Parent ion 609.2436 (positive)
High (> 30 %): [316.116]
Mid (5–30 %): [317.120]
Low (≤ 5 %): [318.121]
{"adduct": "[2M+Na]+", "formula": "C15H19NO5", "fragments": "316.116 C15H19NNaO5+", "instrument": "Bruker timsTOF Pro 2", "collision_energy": "40 eV", "ccs": "240.9"}
